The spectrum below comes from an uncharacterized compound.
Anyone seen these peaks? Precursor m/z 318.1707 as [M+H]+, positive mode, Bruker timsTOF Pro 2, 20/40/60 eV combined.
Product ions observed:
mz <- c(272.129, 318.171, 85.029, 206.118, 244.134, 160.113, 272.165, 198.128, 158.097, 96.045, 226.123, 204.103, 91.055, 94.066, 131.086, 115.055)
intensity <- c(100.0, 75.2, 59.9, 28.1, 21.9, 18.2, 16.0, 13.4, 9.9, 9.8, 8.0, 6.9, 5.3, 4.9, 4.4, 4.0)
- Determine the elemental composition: C18H23NO4
- Structural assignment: CCOC1CC1C(=O)N1CCC(C(=O)O)(c2ccccc2)CC1
